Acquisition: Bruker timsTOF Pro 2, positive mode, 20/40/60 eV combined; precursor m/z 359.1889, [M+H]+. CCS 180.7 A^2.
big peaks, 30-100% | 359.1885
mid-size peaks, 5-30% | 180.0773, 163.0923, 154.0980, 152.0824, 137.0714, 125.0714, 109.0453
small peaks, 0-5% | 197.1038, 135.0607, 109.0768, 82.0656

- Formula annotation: C19H23FN4O2
- Putative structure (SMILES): Cn1nc(O)c2c1CN(C(=O)NCC1(Cc3ccc(F)cc3)CC1)CC2
